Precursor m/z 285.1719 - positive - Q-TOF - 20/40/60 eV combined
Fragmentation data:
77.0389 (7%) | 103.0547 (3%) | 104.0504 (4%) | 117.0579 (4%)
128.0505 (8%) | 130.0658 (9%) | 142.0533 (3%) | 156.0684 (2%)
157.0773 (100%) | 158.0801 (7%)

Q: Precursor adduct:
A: [M+H]+
Q: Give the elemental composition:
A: C16H20N4O
Q: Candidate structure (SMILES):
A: NC(=O)C1CCCCN1Cc1cnn(-c2ccccc2)c1
